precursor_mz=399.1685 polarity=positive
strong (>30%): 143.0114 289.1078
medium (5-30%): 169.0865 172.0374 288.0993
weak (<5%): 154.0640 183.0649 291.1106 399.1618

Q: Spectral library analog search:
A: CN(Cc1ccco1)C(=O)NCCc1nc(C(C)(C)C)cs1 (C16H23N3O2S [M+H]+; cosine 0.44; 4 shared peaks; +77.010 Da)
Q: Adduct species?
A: [M+Na]+
Q: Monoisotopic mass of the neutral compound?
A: 376.1787
Q: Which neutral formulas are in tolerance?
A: C17H30Cl2N4O (-1.0 ppm), C23H24N2O3 (+1.6 ppm), C15H28N4O5S (+3.3 ppm); 81 CHNOPSFCl formulas within 10 ppm
Q: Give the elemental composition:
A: C23H24N2O3
Q: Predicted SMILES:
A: Cc1noc(C)c1COc1ccccc1C(=O)NCC1(c2ccccc2)CC1
Q: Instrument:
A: Bruker timsTOF Pro 2
Q: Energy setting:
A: 40 eV
Q: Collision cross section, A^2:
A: 185.5
